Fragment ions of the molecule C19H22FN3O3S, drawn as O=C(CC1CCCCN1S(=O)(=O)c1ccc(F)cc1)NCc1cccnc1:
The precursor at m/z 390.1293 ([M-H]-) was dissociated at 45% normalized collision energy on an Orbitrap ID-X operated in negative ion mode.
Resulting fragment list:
dominant (over 30%):
256.079 174.002 158.991
intermediate (5 to 30%):
200.017 110.040 95.029 64.970 63.962
minor (up to 5%):
95.049
